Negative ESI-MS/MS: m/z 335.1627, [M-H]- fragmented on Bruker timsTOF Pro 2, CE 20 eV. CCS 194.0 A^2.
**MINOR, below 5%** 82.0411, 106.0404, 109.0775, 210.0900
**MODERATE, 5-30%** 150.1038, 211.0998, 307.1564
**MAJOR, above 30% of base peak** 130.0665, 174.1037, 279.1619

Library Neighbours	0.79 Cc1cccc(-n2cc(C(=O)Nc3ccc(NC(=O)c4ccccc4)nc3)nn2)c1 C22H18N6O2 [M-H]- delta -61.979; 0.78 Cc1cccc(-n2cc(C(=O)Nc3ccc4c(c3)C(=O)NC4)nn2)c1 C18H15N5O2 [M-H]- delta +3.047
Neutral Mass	336.1699
Candidate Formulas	C18H20N6O (+0.3 ppm), C15H29FN2OS2 (-1.7 ppm), C12H25ClN6O3 (+6.9 ppm), C11H25N6O4P (+7.4 ppm); 40 CHNOPSFCl formulas within 10 ppm
Formula	C18H20N6O
Precursor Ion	C18H19N6O-
Smiles	Cc1cccc(-n2cc(C(=O)Nc3ccnn3C3CCCC3)nn2)c1
